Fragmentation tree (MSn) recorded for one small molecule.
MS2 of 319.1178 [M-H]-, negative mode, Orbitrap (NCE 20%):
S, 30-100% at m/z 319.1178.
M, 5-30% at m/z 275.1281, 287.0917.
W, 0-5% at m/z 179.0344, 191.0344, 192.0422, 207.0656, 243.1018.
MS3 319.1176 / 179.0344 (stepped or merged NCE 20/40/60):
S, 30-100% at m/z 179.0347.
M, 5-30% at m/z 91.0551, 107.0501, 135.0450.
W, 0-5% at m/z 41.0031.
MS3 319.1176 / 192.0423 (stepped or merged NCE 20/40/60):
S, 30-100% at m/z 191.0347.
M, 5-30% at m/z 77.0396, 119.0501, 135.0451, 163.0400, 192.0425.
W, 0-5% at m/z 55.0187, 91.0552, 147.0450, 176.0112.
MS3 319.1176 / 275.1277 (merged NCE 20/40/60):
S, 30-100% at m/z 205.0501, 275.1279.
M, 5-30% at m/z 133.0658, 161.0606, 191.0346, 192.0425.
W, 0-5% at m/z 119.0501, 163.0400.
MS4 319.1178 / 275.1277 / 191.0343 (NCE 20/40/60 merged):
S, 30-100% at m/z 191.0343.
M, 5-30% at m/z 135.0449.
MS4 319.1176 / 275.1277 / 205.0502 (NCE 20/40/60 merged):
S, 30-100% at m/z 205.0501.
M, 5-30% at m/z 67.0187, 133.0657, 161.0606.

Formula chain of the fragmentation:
C17H19O6-, minus C8H12O2 gives C9H7O4-
C17H19O6-, minus C7H11O2 gives C10H8O4-
C17H19O6-, minus CO2 gives C16H19O4-, minus C6H12 gives C10H7O4-
C17H19O6-, minus CO2 gives C16H19O4-, minus C5H10 gives C11H9O4-
Q: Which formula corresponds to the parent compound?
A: C17H20O6
Q: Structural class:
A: Isobenzofuranones
Q: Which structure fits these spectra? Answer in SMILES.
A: c12c(C)c(OC)c(CC=C(C)CCC(=O)O)c(O)c1C(=O)OC2
Q: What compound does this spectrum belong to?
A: mycophenolic acid
